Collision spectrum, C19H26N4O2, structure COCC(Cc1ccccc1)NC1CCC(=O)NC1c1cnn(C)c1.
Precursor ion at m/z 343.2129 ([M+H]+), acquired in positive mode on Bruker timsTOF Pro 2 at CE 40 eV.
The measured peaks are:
m/z (Th)	Abundance %	Ion
91.0549	100	C7H7+
95.0611	9	C5H7N2+
115.0546	9	C9H7+
117.0703	71	C9H9+
121.0764	4	C7H9N2+
124.0875	10	C6H10N3+
136.0877	11	C7H10N3+
148.0876	5	C8H10N3+
150.1033	14	C8H12N3+
161.0715	5	C9H9N2O+
177.0900	6
178.0982	37	C9H12N3O+
Ion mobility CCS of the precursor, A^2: 181.2
